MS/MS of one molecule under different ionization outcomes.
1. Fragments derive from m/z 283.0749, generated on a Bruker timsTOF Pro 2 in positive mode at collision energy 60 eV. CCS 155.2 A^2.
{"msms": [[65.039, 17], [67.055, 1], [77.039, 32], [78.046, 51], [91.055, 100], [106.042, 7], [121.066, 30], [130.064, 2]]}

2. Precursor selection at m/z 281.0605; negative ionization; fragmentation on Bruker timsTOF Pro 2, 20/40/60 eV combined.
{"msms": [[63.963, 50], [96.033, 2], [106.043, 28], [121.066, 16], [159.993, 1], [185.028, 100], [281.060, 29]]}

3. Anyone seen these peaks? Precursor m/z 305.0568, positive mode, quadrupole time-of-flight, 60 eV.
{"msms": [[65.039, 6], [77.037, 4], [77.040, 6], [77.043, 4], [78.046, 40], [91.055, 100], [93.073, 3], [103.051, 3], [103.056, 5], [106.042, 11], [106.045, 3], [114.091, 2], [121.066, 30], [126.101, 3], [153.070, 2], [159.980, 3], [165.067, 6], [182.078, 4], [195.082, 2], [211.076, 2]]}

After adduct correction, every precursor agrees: 282.0676 from 283.0749 as [M+H]+, 282.0678 from 281.0605 as [M-H]-, 282.0676 from 305.0568 as [M+Na]+.
Chemical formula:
C12H14N2O4S
Assign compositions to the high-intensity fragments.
from the [M+H]+ precursor, 121.066 C8H9O+; 91.055 C7H7+; 78.046 C6H6+; 77.039 C6H5+; 65.039 C5H5+
Structure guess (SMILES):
c1ccc(OC)cc1CS(=O)(=O)Nc1cc(C)on1
